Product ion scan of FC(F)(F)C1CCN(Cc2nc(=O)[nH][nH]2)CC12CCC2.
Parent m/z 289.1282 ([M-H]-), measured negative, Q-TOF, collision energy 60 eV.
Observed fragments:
INTERMEDIATE, 5-30%: [104.0506, 124.0559, 125.0473 [C4H5N4O-]]
DOMINANT, >30%: [97.0273 [C3H4F3-]]
Ion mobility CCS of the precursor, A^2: 186.8
